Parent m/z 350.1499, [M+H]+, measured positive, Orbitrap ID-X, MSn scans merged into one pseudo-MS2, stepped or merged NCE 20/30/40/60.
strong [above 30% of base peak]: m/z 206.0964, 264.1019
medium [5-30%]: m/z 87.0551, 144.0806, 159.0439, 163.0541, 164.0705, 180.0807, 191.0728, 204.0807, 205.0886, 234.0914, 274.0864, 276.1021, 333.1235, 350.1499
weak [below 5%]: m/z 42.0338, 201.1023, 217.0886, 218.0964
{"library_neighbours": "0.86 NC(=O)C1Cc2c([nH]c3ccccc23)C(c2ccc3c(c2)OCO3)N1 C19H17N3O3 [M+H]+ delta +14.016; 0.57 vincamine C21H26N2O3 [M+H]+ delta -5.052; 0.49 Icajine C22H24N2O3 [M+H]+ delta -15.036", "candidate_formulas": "C20H19N3O3 (-0.1 ppm), C18H21F2N3S (+0.6 ppm), C17H20FN3O4 (-3.3 ppm), C17H26ClF2NS (-4.7 ppm); 31 CHNOPSFCl formulas within 5 ppm", "formula": "C20H19N3O3", "fragments": "264.1019 C17H14NO2+, 206.0964 C15H12N+, 191.0728 C14H9N+", "groups": "amide; secondary amine; benzene ring; indole", "smiles": "CNC(=O)C1Cc2c([nH]c3ccccc23)C(c2ccc3c(c2)OCO3)N1"}
